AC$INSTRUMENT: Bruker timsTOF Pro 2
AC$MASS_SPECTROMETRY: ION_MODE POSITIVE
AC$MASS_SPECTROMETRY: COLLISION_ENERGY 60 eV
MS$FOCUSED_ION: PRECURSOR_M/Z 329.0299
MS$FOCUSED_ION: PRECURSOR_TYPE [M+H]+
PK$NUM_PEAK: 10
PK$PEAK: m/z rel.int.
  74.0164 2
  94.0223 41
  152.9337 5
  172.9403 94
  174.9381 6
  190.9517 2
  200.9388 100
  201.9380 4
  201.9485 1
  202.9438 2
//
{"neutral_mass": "328.0223", "precursor_ion": "C13H15BrFN2O2+", "fragments": "172.9403 C6H3BrF+; 152.9337 C6H2Br+; 94.0223 C6H3F+", "formula": "C13H14BrFN2O2", "smiles": "CC1CN(C(=O)c2cccc(Br)c2F)CC1C(N)=O"}
